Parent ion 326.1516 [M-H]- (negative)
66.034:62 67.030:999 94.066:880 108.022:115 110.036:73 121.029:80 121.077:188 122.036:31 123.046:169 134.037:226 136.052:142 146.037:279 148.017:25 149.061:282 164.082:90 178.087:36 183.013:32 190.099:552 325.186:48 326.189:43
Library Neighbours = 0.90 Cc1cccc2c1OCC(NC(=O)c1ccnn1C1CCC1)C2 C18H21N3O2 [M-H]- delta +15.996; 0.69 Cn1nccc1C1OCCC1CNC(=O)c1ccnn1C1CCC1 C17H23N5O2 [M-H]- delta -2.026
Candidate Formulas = C10H23ClFN7O2 (+0.9 ppm), C18H21N3O3 (+1.8 ppm), C18H21F4N (-6.5 ppm), C11H26N3O6P (+9.0 ppm); 36 CHNOPSFCl formulas within 10 ppm
Formula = C18H21N3O3
Fragments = 190.099 C10H12N3O-; 149.061 C9H9O2-; 146.037 C7H4N3O-; 136.052 C6H6N3O-; 134.037 C6H4N3O-; 123.046 C7H7O2-; 121.077 C7H9N2-; 67.030 C3H3N2-
Smiles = COc1ccc2c(c1)OCC(NC(=O)c1ccnn1C1CCC1)C2
Instrument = Bruker timsTOF Pro 2
Collision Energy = 40 eV
Ccs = 185.6
